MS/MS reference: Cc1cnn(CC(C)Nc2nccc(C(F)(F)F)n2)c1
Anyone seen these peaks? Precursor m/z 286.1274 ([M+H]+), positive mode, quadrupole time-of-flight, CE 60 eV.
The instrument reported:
# MZ | Int. [%]
79.0298 | 8
83.0611 | 10
93.0450 | 11
94.0402 | 72
102.0152 | 22
117.0262 | 77
119.0480 | 16
129.0259 | 21
144.0372 | 100
147.0168 | 9
156.0370 | 17
164.0447 | 34
169.0448 | 21
176.0435 | 27
188.0435 | 19
204.0753 | 9
CCS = 154.9
